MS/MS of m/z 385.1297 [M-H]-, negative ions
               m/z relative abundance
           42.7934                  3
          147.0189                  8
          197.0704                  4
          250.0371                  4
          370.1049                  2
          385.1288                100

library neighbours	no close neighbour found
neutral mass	386.1379
formula	C22H18N4O3
precursor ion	C22H17N4O3-
fragments	250.0371 C14H6N2O3-, 197.0704 C12H9N2O-, 147.0189 C7H3N2O2-
smiles	CN(C)c1ccc(NC(=O)c2cccc(N3C(=O)c4cccnc4C3=O)c2)cc1
instrument	Orbitrap ID-X
collision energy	NCE 20
